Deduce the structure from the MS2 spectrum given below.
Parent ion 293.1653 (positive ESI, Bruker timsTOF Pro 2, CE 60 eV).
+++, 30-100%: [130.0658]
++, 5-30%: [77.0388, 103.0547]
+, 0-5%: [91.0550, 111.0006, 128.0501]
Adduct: [M+H]+
Neutral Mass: 292.1576
Fragments: 130.0658 C9H8N+; 103.0547 C8H7+; 77.0388 C6H5+
Formula: C19H20N2O
Smiles: CCN(Cc1ccc2[nH]ccc2c1)C(=O)c1ccccc1C
